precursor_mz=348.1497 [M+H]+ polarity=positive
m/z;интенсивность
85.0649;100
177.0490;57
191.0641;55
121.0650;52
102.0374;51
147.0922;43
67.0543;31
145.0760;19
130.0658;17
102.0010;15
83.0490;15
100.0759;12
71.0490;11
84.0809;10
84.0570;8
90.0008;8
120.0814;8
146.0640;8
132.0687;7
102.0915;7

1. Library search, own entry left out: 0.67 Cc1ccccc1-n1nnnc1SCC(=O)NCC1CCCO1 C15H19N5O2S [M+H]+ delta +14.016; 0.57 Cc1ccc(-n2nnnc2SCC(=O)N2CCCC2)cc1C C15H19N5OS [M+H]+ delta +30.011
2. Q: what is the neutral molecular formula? C16H21N5O2S
3. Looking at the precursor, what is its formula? C16H22N5O2S+
4. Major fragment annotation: 102.0374 C4H8NS+, 102.0010 C3H4NOS+, 100.0759 C5H10NO+, 85.0649 C5H9O+, 84.0809 C5H10N+, 83.0490 C5H7O+, 71.0490 C4H7O+, 67.0543 C5H7+
5. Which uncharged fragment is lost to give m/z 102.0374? C12H14N4O2
6. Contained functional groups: amide; thioether; benzene ring
7. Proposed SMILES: n1nnc(SCC(=O)NCC2CCCO2)n1-c1cc(C)ccc1C
8. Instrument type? Bruker timsTOF Pro 2
9. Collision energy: 40 eV
10. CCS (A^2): 186.8
